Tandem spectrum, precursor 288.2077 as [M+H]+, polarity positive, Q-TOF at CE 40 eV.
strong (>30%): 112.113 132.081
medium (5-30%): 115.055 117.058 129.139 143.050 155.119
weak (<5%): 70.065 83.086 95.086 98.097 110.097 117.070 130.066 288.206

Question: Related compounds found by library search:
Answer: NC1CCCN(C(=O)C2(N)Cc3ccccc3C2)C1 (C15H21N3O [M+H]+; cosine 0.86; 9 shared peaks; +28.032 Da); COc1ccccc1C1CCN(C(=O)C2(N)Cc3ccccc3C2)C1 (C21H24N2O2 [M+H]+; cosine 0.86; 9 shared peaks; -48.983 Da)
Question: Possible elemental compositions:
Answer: C14H26FN3O2 (-1.7 ppm), C17H25N3O (+2.3 ppm), C14H29N3OS (-9.4 ppm); 8 CHNOPSFCl formulas within 10 ppm
Question: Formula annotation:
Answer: C17H25N3O
Question: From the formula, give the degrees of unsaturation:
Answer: 7
Question: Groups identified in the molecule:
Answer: amide, primary amine, secondary amine, benzene ring, piperidine
Question: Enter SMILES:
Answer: CC1(CNC(=O)C2(N)Cc3ccccc3C2)CCCNC1
